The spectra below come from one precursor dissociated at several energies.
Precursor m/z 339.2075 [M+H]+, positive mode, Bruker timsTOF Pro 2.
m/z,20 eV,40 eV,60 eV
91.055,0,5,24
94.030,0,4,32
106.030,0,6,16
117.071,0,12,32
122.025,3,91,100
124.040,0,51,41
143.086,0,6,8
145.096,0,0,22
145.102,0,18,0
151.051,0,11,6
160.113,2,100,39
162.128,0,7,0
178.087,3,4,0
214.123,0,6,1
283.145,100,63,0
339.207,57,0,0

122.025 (C6H4NO2+) becomes the base peak at high energy, while 283.145 (C17H19N2O2+) holds that role at low energy.
Product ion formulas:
283.145 C17H19N2O2+; 160.113 C11H14N+; 151.051 C7H7N2O2+; 145.102 C11H13+; 124.040 C6H6NO2+; 122.025 C6H4NO2+; 117.071 C9H9+; 106.030 C6H4NO+
Q: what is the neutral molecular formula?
C21H26N2O2
Inferred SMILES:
CC(C)COc1ccc(C(=O)N2CCC(c3ccccc3)C2C)cn1
